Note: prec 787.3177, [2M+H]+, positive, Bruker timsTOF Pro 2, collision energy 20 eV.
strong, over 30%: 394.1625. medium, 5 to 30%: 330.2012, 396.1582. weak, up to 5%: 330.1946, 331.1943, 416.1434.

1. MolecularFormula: C19H27N3O2S2
2. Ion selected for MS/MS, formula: C38H55N6O4S4+
3. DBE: 8
4. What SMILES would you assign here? Cc1cc(C(C)(C)C)cc(C)c1CS(=O)(=O)c1nnc(N2CCCC2)s1
